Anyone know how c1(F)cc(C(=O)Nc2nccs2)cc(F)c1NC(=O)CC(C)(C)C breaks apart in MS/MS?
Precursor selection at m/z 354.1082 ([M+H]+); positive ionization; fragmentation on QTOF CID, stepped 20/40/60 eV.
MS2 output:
# ProductMz RA ion
156.0264 1.00 C7H4F2NO+
354.1088 0.54 C16H18F2N3O2S+
128.0310 0.19 C6H4F2N+
108.0248 0.08 C6H3FN+
254.1000 0.07
